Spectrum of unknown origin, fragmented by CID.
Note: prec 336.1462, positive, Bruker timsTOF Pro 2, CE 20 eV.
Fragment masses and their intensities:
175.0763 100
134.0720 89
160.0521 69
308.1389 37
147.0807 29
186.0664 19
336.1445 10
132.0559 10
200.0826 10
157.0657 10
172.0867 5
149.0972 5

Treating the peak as [M+H]+ leaves a neutral of 336.1462 - 1.0073 = 335.1389 Da.
Taking C18H17N5O2 from the 50 candidates at 10 ppm (+2.1 ppm error, RDBE 13).
Peak-by-peak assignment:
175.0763 C11H11O2+, loss of C7H7N5
157.0657 C11H9O+, loss of C7H9N5O
149.0972 C10H13O+, loss of C8H5N5O
147.0807 C10H11O+, loss of C8H7N5O
Which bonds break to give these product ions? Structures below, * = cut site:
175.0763 *C(=O)C1CC1c1cccc(OC)c1
149.0972 *C1CC1c1cccc(OC)c1
147.0807 *C1CC1c1cccc(OC)c1
Answer: 2-(3-methoxyphenyl)-N-[3-(1H-1,2,3,4-tetrazol-1-yl)phenyl]cyclopropane-1-carboxamide; C18H17N5O2; N(C(=O)C1CC1c1cccc(OC)c1)c1cccc(-n2cnnn2)c1
